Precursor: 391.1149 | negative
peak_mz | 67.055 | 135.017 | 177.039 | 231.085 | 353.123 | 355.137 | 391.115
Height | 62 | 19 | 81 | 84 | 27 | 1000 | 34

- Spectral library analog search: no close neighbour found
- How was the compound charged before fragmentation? [M+Cl]-
- Formulas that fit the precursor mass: C16H19F3N4O2 (-1.4 ppm), C9H16F4N10O (+2.9 ppm), C22H17FN4 (+5.0 ppm); 39 CHNOPSFCl formulas within 5 ppm
- Suggest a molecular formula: C16H19F3N4O2
- Compound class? Organonitrogen compounds / Amines
- Structural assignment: CC1CCN1c1nc(N2CC3C(CC(=O)O)C3C2)cc(C(F)(F)F)n1
- Name: Ketohexokinase inhibitor 1
- Which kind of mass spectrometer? Orbitrap ID-X, MSn scans merged into one pseudo-MS2
- Energy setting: merged NCE 15/20/40/60
